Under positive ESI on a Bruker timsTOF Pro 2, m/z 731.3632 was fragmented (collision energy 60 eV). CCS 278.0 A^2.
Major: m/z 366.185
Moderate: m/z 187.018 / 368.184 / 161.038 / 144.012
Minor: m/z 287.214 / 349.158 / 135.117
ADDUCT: [2M+H]+
FORMULA: C18H27N3O3S
FRAGMENTS: 366.185 C18H28N3O3S+, 161.038 C5H9N2O2S+, 144.012 C5H6NO2S+
SMILES: c1c(S(N)(=O)=O)cn(C)c1C(=O)NCCC12CC3CC(CC(C3)C1)C2
